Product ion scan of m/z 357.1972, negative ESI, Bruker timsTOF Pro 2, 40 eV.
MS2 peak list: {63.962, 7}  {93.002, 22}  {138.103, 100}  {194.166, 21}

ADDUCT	[M-H]-
CANDIDATE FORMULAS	C16H30N4O3S (+1.7 ppm), C21H27FN2O2 (-3.3 ppm), C16H27FN4O4 (+7.9 ppm), C20H32ClFO2 (-8.4 ppm), C12H26N10OS (+9.2 ppm); 40 CHNOPSFCl formulas within 10 ppm
FORMULA	C16H30N4O3S
FRAGMENTS	194.166 C11H20N3-, 138.103 C7H12N3-, 93.002 C2H5O2S-
SMILES	CCS(=O)(=O)CCNC(=O)Nc1cc(C(C)(C)C)nn1C(C)(C)C
